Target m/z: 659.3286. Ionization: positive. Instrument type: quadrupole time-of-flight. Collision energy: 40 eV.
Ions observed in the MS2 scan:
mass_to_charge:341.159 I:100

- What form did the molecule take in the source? [2M+Na]+
- Monoisotopic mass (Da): 318.1692
- Molecular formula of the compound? C16H22N4O3
- Formula, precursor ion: C32H44N8NaO6+
